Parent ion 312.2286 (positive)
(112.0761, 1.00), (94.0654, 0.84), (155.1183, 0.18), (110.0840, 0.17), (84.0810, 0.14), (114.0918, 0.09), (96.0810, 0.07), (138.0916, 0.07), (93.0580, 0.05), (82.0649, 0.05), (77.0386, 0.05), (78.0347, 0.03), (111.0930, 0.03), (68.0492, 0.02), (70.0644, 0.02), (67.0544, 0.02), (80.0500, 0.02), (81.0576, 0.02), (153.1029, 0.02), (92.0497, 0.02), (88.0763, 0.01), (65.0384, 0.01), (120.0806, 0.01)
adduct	[M+H]+
neutral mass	311.2209
candidate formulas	C9H29N9OS (-0.8 ppm), C16H29N3O3 (+1.4 ppm), C13H30FN3O4 (-2.3 ppm), C10H30N7O2P (+4.7 ppm); 11 CHNOPSFCl formulas within 10 ppm
formula	C16H29N3O3
fragments	155.1183 C8H15N2O+; 138.0916 C8H12NO+; 114.0918 C6H12NO+; 112.0761 C6H10NO+; 110.0840 C6H10N2+; 96.0810 C6H10N+; 94.0654 C6H8N+; 84.0810 C5H10N+
rdbe	4
smiles	CCCC(=O)N1CCC(C(=O)NCCN2CCOCC2)CC1
instrument	Bruker timsTOF Pro 2
collision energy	60 eV
ccs	168.7
